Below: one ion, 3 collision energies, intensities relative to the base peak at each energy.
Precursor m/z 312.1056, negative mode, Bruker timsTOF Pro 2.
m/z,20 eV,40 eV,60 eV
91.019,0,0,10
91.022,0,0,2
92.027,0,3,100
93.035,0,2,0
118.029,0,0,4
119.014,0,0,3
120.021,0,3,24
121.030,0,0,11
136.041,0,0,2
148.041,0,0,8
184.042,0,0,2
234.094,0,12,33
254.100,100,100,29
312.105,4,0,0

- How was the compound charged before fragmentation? [M-H]-
- Main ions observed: 254.100 C13H14F2NO2-, 121.030 C7H5O2-, 120.021 C7H4O2-, 91.019 C6H3O-
- Which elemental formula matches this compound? C15H17F2NO4
- Annotation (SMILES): O=C(O)COc1ccc(C(=O)N2CCC(C(F)F)CC2)cc1
